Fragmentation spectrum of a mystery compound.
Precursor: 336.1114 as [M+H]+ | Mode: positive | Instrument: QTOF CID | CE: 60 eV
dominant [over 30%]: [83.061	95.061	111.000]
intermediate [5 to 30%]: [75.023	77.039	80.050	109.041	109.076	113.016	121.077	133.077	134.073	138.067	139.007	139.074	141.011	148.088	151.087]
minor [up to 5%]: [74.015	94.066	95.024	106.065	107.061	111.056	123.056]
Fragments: 151.087 C8H11N2O+; 111.000 C6H4Cl+; 95.061 C5H7N2+; 83.061 C4H7N2+; 77.039 C6H5+
Diagnostic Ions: 77.039 = phenyl
Formula: C16H18ClN3O3
Smiles: Cn1nccc1C1OCCC1NC(=O)COc1cccc(Cl)c1
